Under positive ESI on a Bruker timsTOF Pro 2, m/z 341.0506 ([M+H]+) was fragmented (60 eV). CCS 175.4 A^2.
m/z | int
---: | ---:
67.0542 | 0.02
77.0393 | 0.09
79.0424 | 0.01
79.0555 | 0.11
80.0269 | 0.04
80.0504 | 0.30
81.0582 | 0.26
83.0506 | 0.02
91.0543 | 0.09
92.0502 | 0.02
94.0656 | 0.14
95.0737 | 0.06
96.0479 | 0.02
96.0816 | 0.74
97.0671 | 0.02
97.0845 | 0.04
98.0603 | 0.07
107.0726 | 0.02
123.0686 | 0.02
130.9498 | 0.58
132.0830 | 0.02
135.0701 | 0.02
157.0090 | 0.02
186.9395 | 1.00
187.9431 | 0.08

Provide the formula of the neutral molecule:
C14H17BrN2O3
Exercise: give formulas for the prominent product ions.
186.9395 C6H4BrO2+; 130.9498 C4H4Br+; 96.0816 C6H10N+; 81.0582 C5H7N+; 80.0504 C5H6N+
SMILES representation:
Cc1cc(C(=O)NC(C)(C)c2c(C)noc2C)oc1Br
Annotated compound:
5-bromo-N-[2-(3,5-dimethyl-1,2-oxazol-4-yl)propan-2-yl]-4-methylfuran-2-carboxamide
